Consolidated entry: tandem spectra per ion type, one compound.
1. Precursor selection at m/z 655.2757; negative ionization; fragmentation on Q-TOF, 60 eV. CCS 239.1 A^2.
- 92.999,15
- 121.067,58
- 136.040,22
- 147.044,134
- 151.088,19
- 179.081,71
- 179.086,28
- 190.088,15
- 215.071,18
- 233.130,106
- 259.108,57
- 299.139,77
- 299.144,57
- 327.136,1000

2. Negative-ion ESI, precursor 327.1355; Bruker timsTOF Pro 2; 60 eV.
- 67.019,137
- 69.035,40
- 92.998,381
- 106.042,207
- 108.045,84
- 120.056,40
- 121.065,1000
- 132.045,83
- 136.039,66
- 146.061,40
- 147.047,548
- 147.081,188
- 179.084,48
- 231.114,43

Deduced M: 328.1415 from 655.2757 as [2M-H]-, 328.1428 from 327.1355 as [M-H]-.
FORMULA: C18H20N2O4
FRAGMENTS: from the [2M-H]- precursor, 327.136 C18H19N2O4-; 299.139 C17H19N2O3-; 233.130 C13H17N2O2-; 179.081 C9H11N2O2-; 147.044 C9H7O2-
NAME: 1-[4-(furan-2-carbonyl)piperazin-1-yl]-2-(3-hydroxy-4-methylphenyl)ethan-1-one
SMILES: c1ccoc1C(=O)N1CCN(C(=O)Cc2ccc(C)c(O)c2)CC1
